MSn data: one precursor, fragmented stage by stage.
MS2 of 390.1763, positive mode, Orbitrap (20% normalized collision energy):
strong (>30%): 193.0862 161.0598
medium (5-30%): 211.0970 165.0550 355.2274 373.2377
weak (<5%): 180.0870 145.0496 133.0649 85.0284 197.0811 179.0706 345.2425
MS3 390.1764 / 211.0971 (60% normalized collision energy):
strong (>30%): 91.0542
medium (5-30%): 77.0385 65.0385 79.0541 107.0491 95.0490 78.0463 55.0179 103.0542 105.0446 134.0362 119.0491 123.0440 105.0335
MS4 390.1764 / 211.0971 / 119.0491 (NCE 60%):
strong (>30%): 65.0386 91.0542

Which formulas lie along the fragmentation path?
C17H28NO9+, minus C6H13NO5 gives C11H15O4+, minus C3H8O3 gives C8H7O+
- In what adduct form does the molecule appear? [M+NH4]+
- Identify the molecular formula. C17H24O9
- Natural-product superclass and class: Terpenoids / Monoterpenoids
- Translate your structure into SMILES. COc1cc(C=CCO)cc(OC)c1OC1OC(CO)C(O)C(O)C1O
- Identify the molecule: Syringin
